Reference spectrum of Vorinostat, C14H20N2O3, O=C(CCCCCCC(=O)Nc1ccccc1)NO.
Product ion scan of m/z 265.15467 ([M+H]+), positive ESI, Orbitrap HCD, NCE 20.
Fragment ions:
(232.13364, 100.0)
(172.09706, 54.4)
(94.06516, 35.3)
(139.07543, 23.7)
(157.08606, 16.7)
(83.08554, 13.8)
(55.05429, 11.0)
(154.08635, 9.4)
(111.08049, 7.3)
(144.10202, 7.0)
(69.06989, 5.3)
(204.13864, 4.6)
